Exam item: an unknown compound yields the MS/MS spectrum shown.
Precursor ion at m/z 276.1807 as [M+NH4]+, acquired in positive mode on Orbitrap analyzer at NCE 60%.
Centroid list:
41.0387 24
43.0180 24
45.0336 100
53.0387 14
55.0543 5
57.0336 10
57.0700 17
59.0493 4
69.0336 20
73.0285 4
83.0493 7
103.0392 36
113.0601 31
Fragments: 113.0601 C6H9O2+; 103.0392 C4H7O3+; 69.0336 C4H5O+; 57.0700 C4H9+; 53.0387 C4H5+; 45.0336 C2H5O+; 43.0180 C2H3O+; 41.0387 C3H5+
Formula: C13H22O5
Groups: ester; alkyne
Smiles: CC(C)(C)OC(=O)COCCOCCOCC#C
Name: PROPARGYL-PEG2-CH2CO2TBU
